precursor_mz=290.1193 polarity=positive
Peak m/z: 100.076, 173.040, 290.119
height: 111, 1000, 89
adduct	[M+H]+
neutral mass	289.1114
formula	C16H16FNO3
fragments	173.040 C11H6FO+; 100.076 C5H10NO+
groups	amide; alcohol; benzene ring; pyrrolidine; aryl fluoride
smiles	O=C(c1ccc(F)c2ccccc12)N1CC(O)CC1CO
instrument	Bruker timsTOF Pro 2
collision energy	20 eV
ccs	164.5
